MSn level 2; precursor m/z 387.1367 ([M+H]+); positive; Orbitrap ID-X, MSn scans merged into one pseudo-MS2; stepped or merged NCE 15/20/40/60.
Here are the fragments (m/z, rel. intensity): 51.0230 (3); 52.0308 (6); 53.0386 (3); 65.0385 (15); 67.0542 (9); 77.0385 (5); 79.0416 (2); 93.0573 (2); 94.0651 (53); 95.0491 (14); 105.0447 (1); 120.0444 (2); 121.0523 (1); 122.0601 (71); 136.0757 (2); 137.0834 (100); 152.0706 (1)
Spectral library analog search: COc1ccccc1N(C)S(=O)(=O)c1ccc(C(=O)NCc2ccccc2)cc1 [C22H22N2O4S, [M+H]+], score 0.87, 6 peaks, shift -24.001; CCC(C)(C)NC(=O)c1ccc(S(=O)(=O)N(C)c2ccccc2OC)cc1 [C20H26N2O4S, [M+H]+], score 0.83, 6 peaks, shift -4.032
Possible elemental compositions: C20H22N2O4S (-1.6 ppm), C13H24F5O5P (+3.3 ppm), C20H20ClFN4O (-4.0 ppm); 72 CHNOPSFCl formulas within 5 ppm
What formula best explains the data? C20H22N2O4S
Functional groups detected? amide; methoxy; aniline nitrogen; sulfonamide; benzene ring
Give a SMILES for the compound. COc1ccccc1N(C)S(=O)(=O)c1ccc2c(c1)N(C(=O)C1CC1)CC2
